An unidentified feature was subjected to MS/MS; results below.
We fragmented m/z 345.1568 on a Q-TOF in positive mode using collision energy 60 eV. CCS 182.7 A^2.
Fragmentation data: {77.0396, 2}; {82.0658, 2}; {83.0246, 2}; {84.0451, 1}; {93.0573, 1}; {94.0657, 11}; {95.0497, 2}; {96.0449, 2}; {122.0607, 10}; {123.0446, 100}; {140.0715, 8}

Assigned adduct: [M+H]+. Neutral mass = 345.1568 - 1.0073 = 344.1495 Da.
Of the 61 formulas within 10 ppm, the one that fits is C17H20N4O4 (+3.1 ppm, RDBE 10).
So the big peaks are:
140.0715 C7H10NO2+, loss of C10H11N3O2
123.0446 C7H7O2+, loss of C10H14N4O2
122.0607 C7H8NO+, loss of C10H13N3O3
94.0657 C6H8N+, loss of C11H13N3O4
Possible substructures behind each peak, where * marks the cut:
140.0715 *N(*)C(=O)c1oc(C)cc1C
123.0446 *C(=O)c1oc(C)cc1C
Final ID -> Cc1noc(C2CC(=O)N(C3CN(C(=O)c4oc(C)cc4C)C3)C2)n1 | C17H20N4O4
Mirror-image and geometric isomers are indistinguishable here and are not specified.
